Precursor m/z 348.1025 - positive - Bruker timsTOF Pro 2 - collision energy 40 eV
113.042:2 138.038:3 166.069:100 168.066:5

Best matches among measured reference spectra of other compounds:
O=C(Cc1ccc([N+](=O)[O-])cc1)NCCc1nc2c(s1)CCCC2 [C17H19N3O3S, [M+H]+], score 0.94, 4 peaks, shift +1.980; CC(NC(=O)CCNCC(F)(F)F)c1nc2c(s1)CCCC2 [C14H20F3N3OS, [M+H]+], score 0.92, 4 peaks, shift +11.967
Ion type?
[M+H]+
Anyone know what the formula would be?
C16H17N3O4S
Formula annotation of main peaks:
166.069 C9H12NS+, 138.038 C7H8NS+
Can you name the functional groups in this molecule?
amide, phenol, nitro, benzene ring, thiazole
Elucidated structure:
O=C(NCCc1nc2c(s1)CCCC2)c1ccc([N+](=O)[O-])c(O)c1
